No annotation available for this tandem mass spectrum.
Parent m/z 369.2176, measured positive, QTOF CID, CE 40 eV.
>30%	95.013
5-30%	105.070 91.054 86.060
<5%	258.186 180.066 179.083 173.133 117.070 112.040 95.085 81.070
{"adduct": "[M+H]+", "formula": "C22H28N2O3", "smiles": "O=C(CCCNC(=O)c1ccco1)NCC1(c2ccccc2)CCCCC1"}
